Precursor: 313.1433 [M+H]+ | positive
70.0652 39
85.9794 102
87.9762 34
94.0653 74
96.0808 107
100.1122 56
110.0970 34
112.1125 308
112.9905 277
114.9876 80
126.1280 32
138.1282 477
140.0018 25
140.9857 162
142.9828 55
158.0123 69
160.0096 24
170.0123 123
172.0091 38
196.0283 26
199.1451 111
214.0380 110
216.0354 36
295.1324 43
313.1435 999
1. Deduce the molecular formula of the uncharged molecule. C14H21ClN4O2
2. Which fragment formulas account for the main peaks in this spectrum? 138.1282 C9H16N+; 112.9905 C4H2ClN2+; 112.1125 C7H14N+
3. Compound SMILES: CC1CCN(CC(O)CNC(=O)c2ncncc2Cl)CC1
4. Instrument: Bruker timsTOF Pro 2
5. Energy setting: 20/40/60 eV combined
6. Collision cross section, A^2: 169.0
